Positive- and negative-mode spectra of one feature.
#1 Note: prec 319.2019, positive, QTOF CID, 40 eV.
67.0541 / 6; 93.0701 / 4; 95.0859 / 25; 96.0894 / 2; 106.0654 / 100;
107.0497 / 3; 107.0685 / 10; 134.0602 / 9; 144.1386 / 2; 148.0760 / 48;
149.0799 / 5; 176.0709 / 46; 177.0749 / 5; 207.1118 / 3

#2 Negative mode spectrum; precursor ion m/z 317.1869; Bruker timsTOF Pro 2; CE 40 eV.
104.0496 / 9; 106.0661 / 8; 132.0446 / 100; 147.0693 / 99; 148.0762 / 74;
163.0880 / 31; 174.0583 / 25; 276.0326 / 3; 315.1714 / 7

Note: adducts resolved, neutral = 318.1946 from 319.2019 as [M+H]+; 318.1942 from 317.1869 as [M-H]-.
Give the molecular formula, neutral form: C18H26N2O3
Q: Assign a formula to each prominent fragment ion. from the [M-H]- precursor, 174.0583 C10H8NO2-; 163.0880 C9H11N2O-; 148.0762 C9H10NO-; 147.0693 C9H9NO-; 132.0446 C8H6NO-
Which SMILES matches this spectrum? CC(=O)Nc1ccc(CC(=O)N(C)C2CCC(CO)CC2)cc1
